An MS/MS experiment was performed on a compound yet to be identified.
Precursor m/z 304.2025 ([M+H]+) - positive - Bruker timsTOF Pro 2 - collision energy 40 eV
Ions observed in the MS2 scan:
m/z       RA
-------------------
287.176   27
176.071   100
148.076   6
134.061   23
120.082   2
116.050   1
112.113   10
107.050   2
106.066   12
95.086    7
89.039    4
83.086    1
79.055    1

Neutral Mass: 303.1947
Precursor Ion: C17H26N3O2+
Fragments: 287.176 C17H23N2O2+; 176.071 C10H10NO2+; 134.061 C8H8NO+
Neutral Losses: H3N (ammonia) to 287.176
Formula: C17H25N3O2
Rdbe: 7
Groups: amide; primary amine; benzene ring; piperidine
Smiles: CC(=O)NCc1ccc(C(=O)N2CCCC(C)C2CN)cc1
Name: N-({4-[2-(aminomethyl)-3-methylpiperidine-1-carbonyl]phenyl}methyl)acetamide
